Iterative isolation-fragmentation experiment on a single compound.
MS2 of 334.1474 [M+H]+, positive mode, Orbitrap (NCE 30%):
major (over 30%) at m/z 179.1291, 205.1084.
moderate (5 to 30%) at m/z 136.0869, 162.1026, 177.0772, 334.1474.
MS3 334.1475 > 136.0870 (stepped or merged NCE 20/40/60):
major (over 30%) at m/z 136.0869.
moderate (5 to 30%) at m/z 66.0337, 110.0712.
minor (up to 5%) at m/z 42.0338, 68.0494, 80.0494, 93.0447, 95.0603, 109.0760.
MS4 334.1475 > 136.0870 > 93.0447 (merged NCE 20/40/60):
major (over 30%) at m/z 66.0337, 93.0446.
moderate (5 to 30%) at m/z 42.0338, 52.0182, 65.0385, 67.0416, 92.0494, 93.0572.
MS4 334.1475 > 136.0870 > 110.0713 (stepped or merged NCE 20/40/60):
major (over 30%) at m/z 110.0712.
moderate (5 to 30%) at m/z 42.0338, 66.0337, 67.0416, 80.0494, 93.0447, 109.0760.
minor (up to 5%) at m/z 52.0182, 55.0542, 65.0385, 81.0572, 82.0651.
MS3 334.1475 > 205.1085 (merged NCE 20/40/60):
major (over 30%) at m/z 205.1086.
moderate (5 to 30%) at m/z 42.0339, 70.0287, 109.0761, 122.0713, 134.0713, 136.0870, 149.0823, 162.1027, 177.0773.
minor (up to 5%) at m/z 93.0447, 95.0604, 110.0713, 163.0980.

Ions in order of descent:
C16H18F2N5O+ -(C9H8F2N2O)-> C7H10N3+ -(C2H5N)-> C5H5N2+
C16H18F2N5O+ -(C9H8F2N2O)-> C7H10N3+ -(C2H2)-> C5H8N3+
C16H18F2N5O+ -(C6H5F2N)-> C10H13N4O+
{"formula": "C16H17F2N5O", "smiles": "Cc1ccc(N2CCN(C(=O)Nc3cc(F)cc(F)c3)CC2)nn1"}
